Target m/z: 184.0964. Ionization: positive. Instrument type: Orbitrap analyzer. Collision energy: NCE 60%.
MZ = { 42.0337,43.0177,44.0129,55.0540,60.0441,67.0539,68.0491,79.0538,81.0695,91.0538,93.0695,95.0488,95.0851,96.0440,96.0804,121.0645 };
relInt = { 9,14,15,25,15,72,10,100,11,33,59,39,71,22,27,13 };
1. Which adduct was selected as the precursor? [M+H]+
2. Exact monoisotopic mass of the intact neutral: 183.0895
3. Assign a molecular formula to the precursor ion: C9H14NO3+
4. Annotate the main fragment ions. 95.0851 C7H11+; 79.0538 C6H7+; 67.0539 C5H7+
5. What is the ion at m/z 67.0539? C5H7+
6. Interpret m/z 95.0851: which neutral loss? C2H3NO3
7. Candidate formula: C9H13NO3
8. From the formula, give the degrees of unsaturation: 4
9. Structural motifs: carboxylic acid; lactam
10. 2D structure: C1CC2CC(=O)NC2CC1C(=O)O
11. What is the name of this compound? 2-oxo-octahydro-1H-indole-6-carboxylic acid
